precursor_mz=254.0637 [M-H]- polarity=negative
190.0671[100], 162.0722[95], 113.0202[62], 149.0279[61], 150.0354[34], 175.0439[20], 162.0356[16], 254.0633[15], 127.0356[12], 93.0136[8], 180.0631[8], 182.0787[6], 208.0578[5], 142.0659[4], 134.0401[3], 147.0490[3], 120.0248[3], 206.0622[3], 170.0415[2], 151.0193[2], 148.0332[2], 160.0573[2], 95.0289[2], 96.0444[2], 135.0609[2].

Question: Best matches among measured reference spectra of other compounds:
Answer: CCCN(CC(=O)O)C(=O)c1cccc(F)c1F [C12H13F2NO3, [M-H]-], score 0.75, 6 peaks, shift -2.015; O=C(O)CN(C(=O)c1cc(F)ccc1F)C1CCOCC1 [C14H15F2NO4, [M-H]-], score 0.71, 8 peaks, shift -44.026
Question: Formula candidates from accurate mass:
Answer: C12H11F2NO3 (+1.1 ppm), C9H16Cl2FN3 (+1.7 ppm), C9H18ClNO3S (+5.4 ppm), C10H11ClFN5 (+8.9 ppm); 18 CHNOPSFCl formulas within 10 ppm
Question: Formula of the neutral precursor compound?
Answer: C12H11F2NO3
Question: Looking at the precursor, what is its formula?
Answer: C12H10F2NO3-
Question: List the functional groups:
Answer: carboxylic acid, amide, benzene ring, aryl fluoride
Question: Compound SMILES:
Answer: O=C(O)CN(C(=O)c1cc(F)ccc1F)C1CC1
Question: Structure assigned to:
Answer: 2-[N-cyclopropyl-1-(2,5-difluorophenyl)formamido]acetic acid
Question: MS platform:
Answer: Bruker timsTOF Pro 2
Question: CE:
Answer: 20 eV
Question: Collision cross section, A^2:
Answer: 154.2
